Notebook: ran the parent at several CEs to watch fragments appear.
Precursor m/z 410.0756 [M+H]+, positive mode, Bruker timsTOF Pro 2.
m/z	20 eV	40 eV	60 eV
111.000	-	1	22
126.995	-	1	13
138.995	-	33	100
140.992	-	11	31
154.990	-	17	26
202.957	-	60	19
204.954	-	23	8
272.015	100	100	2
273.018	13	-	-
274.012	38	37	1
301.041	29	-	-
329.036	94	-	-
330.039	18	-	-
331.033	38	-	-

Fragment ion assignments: 329.036 C13H14ClN2O4S+, 301.041 C12H14ClN2O3S+, 272.015 C11H11ClNO3S+, 202.957 C7H4ClO3S+, 111.000 C6H4Cl+
From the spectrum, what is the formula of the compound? C15H18ClF2N3O4S
Top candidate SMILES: O=C(CNC(=O)c1cc(S(=O)(=O)N2CCCC2)ccc1Cl)NCC(F)F
